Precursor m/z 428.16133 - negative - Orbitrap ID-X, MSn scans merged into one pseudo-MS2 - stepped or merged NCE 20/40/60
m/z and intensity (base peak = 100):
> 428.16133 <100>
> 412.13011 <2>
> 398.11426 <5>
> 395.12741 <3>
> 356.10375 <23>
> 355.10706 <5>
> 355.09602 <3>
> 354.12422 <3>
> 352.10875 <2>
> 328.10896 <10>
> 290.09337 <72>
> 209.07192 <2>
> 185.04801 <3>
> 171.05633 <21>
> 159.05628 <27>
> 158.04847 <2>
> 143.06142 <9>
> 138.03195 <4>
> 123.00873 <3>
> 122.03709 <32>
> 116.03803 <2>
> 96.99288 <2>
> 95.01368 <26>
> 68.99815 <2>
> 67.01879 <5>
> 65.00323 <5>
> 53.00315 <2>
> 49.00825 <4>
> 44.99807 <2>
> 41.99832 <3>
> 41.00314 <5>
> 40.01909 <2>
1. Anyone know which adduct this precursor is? [M-H]-
2. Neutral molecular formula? C25H23N3O4
3. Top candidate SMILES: COc1cc(OC)cc(C(=O)Nc2ccc(-n3c(C)nc4ccccc4c3=O)cc2C)c1
